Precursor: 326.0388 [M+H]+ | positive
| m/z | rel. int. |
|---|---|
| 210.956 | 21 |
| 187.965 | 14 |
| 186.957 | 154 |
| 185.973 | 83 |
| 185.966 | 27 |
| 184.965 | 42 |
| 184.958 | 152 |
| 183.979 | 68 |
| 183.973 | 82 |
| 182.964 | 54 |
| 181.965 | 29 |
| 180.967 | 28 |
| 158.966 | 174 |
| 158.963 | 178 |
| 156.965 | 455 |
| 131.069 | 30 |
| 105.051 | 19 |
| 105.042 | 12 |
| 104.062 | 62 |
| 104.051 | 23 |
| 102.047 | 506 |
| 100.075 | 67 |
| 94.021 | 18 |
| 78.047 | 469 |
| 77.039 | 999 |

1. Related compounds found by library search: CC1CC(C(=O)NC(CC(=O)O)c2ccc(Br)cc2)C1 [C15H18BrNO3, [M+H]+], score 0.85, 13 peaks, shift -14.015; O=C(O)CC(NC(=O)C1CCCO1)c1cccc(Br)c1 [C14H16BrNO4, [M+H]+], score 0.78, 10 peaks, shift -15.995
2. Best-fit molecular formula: C14H16BrNO3
3. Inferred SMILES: C=CCCC(=O)NC(CC(=O)O)c1ccc(Br)cc1
4. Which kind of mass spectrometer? Bruker timsTOF Pro 2
5. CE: 60 eV
6. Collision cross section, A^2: 166.4
